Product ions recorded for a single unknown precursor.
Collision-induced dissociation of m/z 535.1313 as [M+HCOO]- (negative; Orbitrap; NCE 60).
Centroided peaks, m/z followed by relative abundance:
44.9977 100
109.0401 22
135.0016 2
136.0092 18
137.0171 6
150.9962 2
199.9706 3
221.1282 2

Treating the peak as [M+HCOO]- leaves a neutral of 535.1313 - 44.9982 = 490.1331 Da.
Formula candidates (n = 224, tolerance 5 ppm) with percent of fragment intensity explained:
C17H26F4N4O4S2 -0.1 ppm, 100%
C20H23ClF4N6S +0.3 ppm, 100%
C22H26N4O5S2 -2.8 ppm, 100%
Parsimony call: C22H26N4O5S2 (-2.8 ppm, RDBE 12) beats C17H26F4N4O4S2, which covers the fragments equally but needs more heteroatom kinds.
Formulas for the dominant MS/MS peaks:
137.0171 C6H5N2S-, loss of C17H22N2O7S
136.0092 C6H4N2S-, loss of C17H23N2O7S
109.0401 C5H5N2O-, loss of C18H22N2O6S2
Substructures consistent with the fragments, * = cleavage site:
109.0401 *c1noc(C2CC2)n1
Identified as Cc1ccc(CNC(=O)C2CCN(S(=O)(=O)c3cc(-c4noc(C5CC5)n4)sc3C)CC2)o1 (molecular formula C22H26N4O5S2).
